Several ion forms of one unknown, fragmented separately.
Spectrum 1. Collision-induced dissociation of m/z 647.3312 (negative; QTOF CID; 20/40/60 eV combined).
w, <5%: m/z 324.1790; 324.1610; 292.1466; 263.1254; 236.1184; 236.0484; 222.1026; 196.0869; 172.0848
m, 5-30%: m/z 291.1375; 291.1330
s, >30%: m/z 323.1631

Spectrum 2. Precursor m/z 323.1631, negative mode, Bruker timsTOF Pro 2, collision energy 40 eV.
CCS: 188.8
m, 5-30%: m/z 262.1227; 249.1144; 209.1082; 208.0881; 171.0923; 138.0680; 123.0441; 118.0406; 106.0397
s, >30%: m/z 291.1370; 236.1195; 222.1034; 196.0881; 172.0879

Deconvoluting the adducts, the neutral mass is 324.1692 from 647.3312 as [2M-H]-, 324.1704 from 323.1631 as [M-H]-.
Elemental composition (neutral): C17H20N6O. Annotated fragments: from the [2M-H]- precursor, 323.1631 C17H19N6O-; 291.1375 C16H15N6-; 236.1184 C15H14N3-. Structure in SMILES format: COC1CN(c2nc3c(cc2C#N)CCCC3)CC1c1c[nH]nn1. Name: 2-[(3S,4S)-3-methoxy-4-(1H-1,2,3-triazol-4-yl)pyrrolidin-1-yl]-5,6,7,8-tetrahydroquinoline-3-carbonitrile.
